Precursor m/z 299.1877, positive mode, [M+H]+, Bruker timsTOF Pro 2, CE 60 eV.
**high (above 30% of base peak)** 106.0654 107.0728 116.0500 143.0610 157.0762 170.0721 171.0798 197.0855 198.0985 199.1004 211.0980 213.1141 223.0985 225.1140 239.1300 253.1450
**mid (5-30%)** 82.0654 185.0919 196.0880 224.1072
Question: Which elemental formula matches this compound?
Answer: C17H22N4O
Question: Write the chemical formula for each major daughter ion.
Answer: 225.1140 C13H13N4+; 213.1141 C12H13N4+; 143.0610 C9H7N2+
Question: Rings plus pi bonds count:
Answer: 9
Question: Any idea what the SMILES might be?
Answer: COC1CCCN(c2cc(N(C)c3ccccc3)ncn2)C1
